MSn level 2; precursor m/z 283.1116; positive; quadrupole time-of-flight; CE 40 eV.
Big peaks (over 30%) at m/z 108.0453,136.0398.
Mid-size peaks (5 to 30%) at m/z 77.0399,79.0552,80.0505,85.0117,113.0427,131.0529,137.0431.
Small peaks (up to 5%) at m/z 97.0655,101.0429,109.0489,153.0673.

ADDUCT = [M+H]+
FORMULA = C13H18N2O3S
FRAGMENTS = 136.0398 C7H6NO2+, 113.0427 C6H9S+, 108.0453 C6H6NO+, 80.0505 C5H6N+, 79.0552 C6H7+
SMILES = O=C(NC1(CO)CCSCC1)c1ncoc1C1CC1
